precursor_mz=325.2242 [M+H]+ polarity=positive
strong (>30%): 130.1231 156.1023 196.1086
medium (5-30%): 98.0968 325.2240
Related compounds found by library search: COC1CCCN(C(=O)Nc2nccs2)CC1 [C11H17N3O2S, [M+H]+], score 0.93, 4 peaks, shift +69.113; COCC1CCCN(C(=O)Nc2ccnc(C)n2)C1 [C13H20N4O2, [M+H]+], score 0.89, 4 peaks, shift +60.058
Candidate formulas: C16H28N4O3 (+2.4 ppm), C14H25FN8 (-5.2 ppm), C10H29N8O2P (+5.6 ppm); 17 CHNOPSFCl formulas within 10 ppm
Deduce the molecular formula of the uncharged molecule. C16H28N4O3
How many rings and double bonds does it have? 5
What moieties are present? methoxy; urea; piperidine
Elucidated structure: COC1CN(C(=O)NCCCc2nc(C(C)C)no2)CCC1C
Instrument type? Bruker timsTOF Pro 2
Which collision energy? 20 eV
CCS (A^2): 178.5
